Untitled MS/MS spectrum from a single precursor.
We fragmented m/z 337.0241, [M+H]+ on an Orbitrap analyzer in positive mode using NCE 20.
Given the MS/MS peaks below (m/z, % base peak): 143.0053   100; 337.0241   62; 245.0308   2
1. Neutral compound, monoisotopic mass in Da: 336.0169
2. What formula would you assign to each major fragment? 143.0053 C7H5ClF+
3. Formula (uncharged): C12H14ClFN2O2S2
4. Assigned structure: CCS(=O)(=O)N1CCN=C1SCc1c(F)cccc1Cl
